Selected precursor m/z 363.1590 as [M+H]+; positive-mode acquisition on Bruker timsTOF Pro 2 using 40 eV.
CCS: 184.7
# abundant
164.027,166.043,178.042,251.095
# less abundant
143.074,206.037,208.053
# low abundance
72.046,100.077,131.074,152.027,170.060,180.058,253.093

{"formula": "C18H23ClN4O2", "smiles": "C(C(=O)N(C)C)C1CN(Cc2nnc(C(C)C)o2)c2ccc(Cl)cc21"}
